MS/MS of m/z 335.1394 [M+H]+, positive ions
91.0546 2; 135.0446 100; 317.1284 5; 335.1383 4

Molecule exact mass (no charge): 334.1317
Formulas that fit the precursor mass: C20H18N2O3 (+1.1 ppm), C9H21ClF2N6O3 (-3.1 ppm), C18H17F3N2O (+8.5 ppm); 65 CHNOPSFCl formulas within 10 ppm
Determine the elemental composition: C20H18N2O3
Assign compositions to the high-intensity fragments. 317.1284 C20H17N2O2+; 135.0446 C8H7O2+
List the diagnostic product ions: 135.0446 = methylenedioxybenzyl or methoxybenzoyl
Functional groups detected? amide, methoxy, benzene ring, pyridine
Assigned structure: COc1ccc(C(=O)Nc2cccn(Cc3ccccc3)c2=O)cc1
Which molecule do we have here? N-(1-benzyl-2-oxo-1,2-dihydropyridin-3-yl)-4-methoxybenzamide
Which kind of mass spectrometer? Bruker timsTOF Pro 2
Energy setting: 20 eV
Collision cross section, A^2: 182.3
